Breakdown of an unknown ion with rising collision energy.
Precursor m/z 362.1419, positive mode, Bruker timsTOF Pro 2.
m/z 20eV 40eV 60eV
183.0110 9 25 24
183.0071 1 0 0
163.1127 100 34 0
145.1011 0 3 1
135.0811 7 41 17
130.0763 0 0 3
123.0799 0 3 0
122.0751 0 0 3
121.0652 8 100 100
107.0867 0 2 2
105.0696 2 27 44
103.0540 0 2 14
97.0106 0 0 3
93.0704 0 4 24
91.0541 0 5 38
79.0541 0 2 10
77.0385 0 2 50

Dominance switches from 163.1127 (C11H15O+) to 121.0652 (C8H9O+) across the collision energy range.
Identify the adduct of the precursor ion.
[M+H]+
Exercise: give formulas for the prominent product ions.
183.0110 C8H7O3S+, 163.1127 C11H15O+, 135.0811 C9H11O+, 121.0652 C8H9O+, 105.0696 C8H9+, 103.0540 C8H7+, 93.0704 C7H9+, 91.0541 C7H7+
Chemical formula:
C19H23NO4S
Q: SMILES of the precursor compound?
CCCOc1ccc(CNC(=O)c2ccccc2S(C)(=O)=O)c(C)c1
